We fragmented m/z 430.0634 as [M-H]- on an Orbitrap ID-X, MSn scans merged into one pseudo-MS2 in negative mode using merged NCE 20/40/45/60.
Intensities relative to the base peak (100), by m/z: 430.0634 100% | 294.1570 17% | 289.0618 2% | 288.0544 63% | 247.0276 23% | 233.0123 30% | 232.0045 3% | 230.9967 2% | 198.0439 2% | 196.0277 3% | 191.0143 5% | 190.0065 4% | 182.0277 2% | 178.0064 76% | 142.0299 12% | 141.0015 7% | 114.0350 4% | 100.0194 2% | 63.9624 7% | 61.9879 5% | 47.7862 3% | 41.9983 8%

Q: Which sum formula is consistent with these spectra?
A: C20H18ClN3O4S
Q: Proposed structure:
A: O=C(c1cc(=O)[nH]c2ccc(Cl)cc12)N1CCN(S(=O)(=O)c2ccccc2)CC1
